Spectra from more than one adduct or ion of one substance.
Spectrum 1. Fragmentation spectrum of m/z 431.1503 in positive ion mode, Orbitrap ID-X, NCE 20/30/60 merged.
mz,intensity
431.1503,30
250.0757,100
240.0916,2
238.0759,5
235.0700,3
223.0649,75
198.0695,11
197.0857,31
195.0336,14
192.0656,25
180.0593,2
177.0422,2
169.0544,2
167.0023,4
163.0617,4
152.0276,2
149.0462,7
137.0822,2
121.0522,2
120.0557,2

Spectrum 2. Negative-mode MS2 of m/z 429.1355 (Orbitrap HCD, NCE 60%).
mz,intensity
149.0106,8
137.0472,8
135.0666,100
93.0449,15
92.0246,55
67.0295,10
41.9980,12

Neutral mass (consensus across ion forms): 430.1430 from 431.1503 as [M+H]+; 430.1428 from 429.1355 as [M-H]-
Question: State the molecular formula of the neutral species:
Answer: C19H22N6O4S
Question: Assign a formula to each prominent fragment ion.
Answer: from the [M-H]- precursor, 137.0472 C5H5N4O-; 41.9980 CNO-
Question: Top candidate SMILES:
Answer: COc1ccc(NC(=O)Cn2nc3nc(N4CCSCC4)ccn3c2=O)cc1OC
Question: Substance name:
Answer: N-(3,4-DIMETHOXYPHENYL)-2-[3-OXO-7-(THIOMORPHOLIN-4-YL)-2H,3H-[1,2,4]TRIAZOLO[4,3-A]PYRIMIDIN-2-YL]ACETAMIDE
